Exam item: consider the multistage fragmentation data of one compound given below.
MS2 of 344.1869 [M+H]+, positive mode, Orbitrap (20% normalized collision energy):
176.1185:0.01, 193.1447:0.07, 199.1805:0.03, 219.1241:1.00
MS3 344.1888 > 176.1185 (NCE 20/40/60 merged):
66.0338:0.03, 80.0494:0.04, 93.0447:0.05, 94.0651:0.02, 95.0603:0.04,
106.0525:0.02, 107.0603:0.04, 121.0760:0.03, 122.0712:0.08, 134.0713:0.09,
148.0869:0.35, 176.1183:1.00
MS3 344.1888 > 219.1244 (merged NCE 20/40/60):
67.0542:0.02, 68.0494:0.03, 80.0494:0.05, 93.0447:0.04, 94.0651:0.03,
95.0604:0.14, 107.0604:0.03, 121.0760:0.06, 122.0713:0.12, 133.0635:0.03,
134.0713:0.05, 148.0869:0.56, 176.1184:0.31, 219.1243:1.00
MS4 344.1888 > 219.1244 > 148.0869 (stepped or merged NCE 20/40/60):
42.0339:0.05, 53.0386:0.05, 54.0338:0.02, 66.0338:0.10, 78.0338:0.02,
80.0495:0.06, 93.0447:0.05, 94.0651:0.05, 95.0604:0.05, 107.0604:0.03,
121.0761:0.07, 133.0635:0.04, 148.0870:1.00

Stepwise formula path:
C18H23FN5O+ -(C8H9FN2O)-> C10H14N3+
C18H23FN5O+ -(C7H8FN)-> C11H15N4O+ -(C3H5NO)-> C8H10N3+
{"formula": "C18H22FN5O", "smiles": "Cc1ccc(N2CCCC(NC(=O)NCc3cccc(F)c3)C2)nn1", "name": "1-[(3-fluorophenyl)methyl]-3-[1-(6-methylpyridazin-3-yl)piperidin-3-yl]urea"}
